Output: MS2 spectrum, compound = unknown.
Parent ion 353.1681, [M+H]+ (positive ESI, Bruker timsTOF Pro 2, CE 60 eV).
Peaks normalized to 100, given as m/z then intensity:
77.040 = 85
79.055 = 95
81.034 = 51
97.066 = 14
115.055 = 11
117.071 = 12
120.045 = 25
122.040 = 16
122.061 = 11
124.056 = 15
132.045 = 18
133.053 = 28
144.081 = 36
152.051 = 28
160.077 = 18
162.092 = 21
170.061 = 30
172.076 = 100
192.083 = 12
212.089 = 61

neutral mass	352.1598
formula	C18H22F2N2O3
smiles	O=C(NC1CCN(c2ccccc2OC(F)F)C1)C1CC2CCC1O2
